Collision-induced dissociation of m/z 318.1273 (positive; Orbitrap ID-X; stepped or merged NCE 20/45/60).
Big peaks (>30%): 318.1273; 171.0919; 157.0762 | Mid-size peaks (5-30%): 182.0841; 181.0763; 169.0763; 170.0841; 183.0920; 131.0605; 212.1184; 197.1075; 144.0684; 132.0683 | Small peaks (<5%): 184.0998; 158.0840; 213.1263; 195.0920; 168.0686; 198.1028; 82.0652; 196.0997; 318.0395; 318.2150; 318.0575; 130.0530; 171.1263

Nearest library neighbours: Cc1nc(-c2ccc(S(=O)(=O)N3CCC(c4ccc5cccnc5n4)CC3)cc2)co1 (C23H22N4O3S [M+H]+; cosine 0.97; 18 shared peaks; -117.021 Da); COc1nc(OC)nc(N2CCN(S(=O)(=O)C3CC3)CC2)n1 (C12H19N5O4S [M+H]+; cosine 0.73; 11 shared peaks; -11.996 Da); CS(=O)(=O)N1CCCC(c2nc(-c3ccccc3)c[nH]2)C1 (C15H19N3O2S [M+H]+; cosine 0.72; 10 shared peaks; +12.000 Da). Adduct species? [M+H]+. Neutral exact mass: 317.1198. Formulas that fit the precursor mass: C16H19N3O2S (+0.7 ppm), C13H23ClF3NS (+2.7 ppm), C14H24NO3PS (-4.5 ppm), C10H22Cl2FN5O (+4.7 ppm); 24 CHNOPSFCl formulas within 5 ppm. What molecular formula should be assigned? C16H19N3O2S. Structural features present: sulfonamide, pyridine, piperidine. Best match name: 2-[1-(cyclopropanesulfonyl)piperidin-4-yl]-1,8-naphthyridine. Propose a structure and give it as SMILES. O=S(=O)(C1CC1)N1CCC(c2ccc3cccnc3n2)CC1.
